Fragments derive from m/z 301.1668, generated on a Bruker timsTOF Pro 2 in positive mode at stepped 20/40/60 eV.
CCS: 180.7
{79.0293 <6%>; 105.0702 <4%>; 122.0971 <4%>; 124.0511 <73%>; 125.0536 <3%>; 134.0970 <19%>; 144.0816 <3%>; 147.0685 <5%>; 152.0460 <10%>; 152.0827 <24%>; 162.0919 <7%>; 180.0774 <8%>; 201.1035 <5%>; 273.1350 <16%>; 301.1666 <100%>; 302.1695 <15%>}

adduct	[M+H]+
formula	C16H20N4O2
fragments	273.1350 C14H17N4O2+; 180.0774 C8H10N3O2+; 162.0919 C10H12NO+; 152.0827 C7H10N3O+; 152.0460 C6H6N3O2+; 134.0970 C9H12N+; 124.0511 C5H6N3O+; 79.0293 C4H3N2+
neutral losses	C2H4 (ethylene) to 273.1350
smiles	CCOc1cc(NCC(=O)Nc2c(C)cccc2C)ncn1
